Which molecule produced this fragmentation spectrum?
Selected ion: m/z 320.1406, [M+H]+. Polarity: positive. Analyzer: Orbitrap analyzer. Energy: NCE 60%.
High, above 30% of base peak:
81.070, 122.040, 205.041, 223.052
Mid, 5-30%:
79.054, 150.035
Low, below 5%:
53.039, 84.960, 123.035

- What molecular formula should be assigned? C16H18FN3O3
- Any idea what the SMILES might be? C1CC(O)CCC1NC(=O)c1nn(-c2ccccc2F)cc1O
